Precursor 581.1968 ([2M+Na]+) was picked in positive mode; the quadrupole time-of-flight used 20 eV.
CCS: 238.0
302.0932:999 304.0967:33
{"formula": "C13H17N3O2S", "fragments": "302.0932 C13H17N3NaO2S+", "rdbe": "7"}
